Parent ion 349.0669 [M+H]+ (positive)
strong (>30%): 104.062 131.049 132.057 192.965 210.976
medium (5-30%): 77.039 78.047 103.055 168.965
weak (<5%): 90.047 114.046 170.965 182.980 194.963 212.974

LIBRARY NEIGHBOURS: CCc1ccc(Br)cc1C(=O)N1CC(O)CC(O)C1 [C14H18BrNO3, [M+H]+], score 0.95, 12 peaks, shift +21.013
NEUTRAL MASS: 348.0586
FORMULA: C15H17BrN4O
PRECURSOR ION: C15H18BrN4O+
SMILES: CCc1ccc(Br)cc1C(=O)N1CCCn2nncc2C1
INSTRUMENT: Bruker timsTOF Pro 2
COLLISION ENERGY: 60 eV
CCS: 176.1
